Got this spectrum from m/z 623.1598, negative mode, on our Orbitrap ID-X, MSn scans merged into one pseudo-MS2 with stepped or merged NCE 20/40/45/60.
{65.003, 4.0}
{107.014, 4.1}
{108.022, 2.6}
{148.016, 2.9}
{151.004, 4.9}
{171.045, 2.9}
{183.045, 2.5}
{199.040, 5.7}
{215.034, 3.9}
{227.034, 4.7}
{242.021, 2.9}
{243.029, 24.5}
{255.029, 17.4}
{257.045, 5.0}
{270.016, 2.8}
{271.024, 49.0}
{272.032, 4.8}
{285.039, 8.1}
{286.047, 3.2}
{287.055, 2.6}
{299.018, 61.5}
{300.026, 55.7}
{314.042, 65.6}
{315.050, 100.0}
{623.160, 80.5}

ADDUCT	[M-H]-
NEUTRAL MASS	624.1690
FORMULA	C28H32O16
FRAGMENTS	315.050 C16H11O7-, 314.042 C16H10O7-, 299.018 C15H7O7-
SMILES	COc1cc(-c2oc3cc(O)cc(O)c3c(=O)c2OC2OC(COC3OC(C)C(O)C(O)C3O)C(O)C(O)C2O)ccc1O
NAME	Narcissoside
